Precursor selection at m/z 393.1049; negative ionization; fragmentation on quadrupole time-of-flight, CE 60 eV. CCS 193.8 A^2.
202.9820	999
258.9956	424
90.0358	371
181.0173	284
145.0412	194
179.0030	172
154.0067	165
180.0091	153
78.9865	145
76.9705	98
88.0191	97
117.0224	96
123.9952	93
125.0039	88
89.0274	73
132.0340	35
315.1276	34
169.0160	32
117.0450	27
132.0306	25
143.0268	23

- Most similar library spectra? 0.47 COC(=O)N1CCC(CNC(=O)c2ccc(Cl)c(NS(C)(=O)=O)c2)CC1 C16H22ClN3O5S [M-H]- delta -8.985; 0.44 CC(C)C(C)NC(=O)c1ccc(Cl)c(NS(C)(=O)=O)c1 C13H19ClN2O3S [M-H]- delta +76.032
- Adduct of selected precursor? [M-H]-
- Predicted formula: C19H23ClN2O3S
- Identify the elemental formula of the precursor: C19H22ClN2O3S-
- Write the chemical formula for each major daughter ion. 181.0173 C8H6ClN2O-; 145.0412 C8H5N2O-; 90.0358 C6H4N-
- What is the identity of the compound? 4-chloro-3-methanesulfonamido-N-(3-methyl-2-phenylbutyl)benzamide
- Proposed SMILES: C(NC(=O)c1ccc(Cl)c(NS(C)(=O)=O)c1)C(c1ccccc1)C(C)C
